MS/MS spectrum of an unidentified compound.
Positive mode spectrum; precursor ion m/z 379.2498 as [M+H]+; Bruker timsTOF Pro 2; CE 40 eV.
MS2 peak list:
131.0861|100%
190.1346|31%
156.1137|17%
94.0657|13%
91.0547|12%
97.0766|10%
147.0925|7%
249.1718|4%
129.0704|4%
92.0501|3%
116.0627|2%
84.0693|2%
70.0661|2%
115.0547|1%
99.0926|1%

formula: C23H30N4O
smiles: CN(C(=O)CN1CCN(Cc2cccnc2)CC1)C1CCCc2ccccc21
